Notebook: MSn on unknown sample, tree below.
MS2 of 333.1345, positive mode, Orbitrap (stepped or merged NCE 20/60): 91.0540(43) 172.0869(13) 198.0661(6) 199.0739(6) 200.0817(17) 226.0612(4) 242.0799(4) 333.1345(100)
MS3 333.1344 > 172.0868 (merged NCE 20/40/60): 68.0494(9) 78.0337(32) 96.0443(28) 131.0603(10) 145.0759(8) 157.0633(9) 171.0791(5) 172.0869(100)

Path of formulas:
C19H17N4O2+ -(C9H7NO2)-> C10H10N3+
State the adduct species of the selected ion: [M+H]+
Which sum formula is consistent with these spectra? C19H16N4O2
Structure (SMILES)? Cn1c(C(=O)NCc2ccccc2)cc2c(=O)n3ccccc3nc21
Exam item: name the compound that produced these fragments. N-benzyl-1-methyl-4-oxo-1,4-dihydropyrido[1,2-a]pyrrolo[2,3-d]pyrimidine-2-carboxamide
